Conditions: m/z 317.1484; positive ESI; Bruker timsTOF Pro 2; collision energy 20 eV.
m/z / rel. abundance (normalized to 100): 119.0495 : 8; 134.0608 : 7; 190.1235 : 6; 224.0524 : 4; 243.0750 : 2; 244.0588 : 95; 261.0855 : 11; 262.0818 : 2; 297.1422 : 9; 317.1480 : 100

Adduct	[M+H]+
Neutral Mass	316.1399
Precursor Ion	C15H20F3N2O2+
Fragments	297.1422 C15H19F2N2O2+; 261.0855 C11H12F3N2O2+; 244.0588 C11H9F3NO2+; 224.0524 C11H8F2NO2+; 119.0495 C8H7O+
Neutral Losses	FH (hydrogen fluoride) to 297.1422
Formula	C15H19F3N2O2
Rdbe	6
Groups	amide; benzene ring; trifluoromethyl
Smiles	CCC(C)NC(=O)c1cccc(CNC(=O)CC(F)(F)F)c1
Name	N-(butan-2-yl)-3-[(3,3,3-trifluoropropanamido)methyl]benzamide
